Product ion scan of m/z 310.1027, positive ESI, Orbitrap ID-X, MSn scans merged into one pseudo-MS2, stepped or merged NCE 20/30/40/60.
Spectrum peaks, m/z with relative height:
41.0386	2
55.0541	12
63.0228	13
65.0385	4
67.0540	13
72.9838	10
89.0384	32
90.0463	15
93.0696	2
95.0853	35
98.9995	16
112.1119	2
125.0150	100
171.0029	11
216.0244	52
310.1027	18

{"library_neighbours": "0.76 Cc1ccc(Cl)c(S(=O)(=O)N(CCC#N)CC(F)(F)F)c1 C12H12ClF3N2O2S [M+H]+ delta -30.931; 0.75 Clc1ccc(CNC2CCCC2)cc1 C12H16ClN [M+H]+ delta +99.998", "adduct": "[M+H]+", "formula": "C16H20ClNOS", "fragments": "216.0244 C9H11ClNOS+; 125.0150 C7H6Cl+; 95.0853 C7H11+; 90.0463 C7H6+; 89.0384 C7H5+", "diagnostic_ions": "125.0150 = chlorobenzyl", "groups": "amide, thioether, benzene ring, aryl chloride", "smiles": "O=C(CSCc1ccccc1Cl)NC1CC2CCC1C2"}
